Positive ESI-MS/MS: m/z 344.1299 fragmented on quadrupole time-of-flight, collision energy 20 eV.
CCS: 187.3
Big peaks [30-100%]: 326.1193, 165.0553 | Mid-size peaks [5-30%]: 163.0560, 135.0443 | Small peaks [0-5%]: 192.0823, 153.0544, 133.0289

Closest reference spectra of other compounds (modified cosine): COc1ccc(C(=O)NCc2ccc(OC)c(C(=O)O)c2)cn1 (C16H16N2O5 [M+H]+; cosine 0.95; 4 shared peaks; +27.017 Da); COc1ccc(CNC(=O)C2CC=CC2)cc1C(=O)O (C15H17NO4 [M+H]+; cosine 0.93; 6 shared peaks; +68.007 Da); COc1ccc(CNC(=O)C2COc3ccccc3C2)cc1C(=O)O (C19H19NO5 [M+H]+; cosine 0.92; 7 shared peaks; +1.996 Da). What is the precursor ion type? [M+H]+. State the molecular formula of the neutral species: C19H18FNO4. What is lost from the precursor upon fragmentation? H2O (water) to 326.1193. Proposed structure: O(C)c1ccc(CNC(=O)C2CC2c2ccc(F)cc2)cc1C(=O)O.
